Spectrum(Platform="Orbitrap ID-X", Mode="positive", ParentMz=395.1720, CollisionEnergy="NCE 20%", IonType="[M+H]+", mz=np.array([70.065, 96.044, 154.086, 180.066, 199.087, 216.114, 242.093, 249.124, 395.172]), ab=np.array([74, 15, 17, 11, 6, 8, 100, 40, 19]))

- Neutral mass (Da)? 394.1641
- Formula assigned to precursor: C21H23N4O4+
- Major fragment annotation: 249.124 C13H17N2O3+; 242.093 C13H12N3O2+; 216.114 C12H14N3O+; 199.087 C12H11N2O+; 180.066 C9H10NO3+; 154.086 C8H12NO2+; 96.044 C5H6NO+; 70.065 C4H8N+
- Give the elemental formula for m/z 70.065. C4H8N+
- Identify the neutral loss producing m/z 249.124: C8H6N2O
- Class-specific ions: 70.065 = pyrrolinium (proline/pyrrolidine immonium)
- Assigned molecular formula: C21H22N4O4
- What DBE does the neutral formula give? 13
- Functional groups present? methoxy; urea; benzene ring; pyrrolidine
- Proposed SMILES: COc1cccc(NC(=O)N2CCC(Oc3cnc4ccccc4n3)C2)c1OC
- Compound: N-(2,3-dimethoxyphenyl)-3-(quinoxalin-2-yloxy)pyrrolidine-1-carboxamide
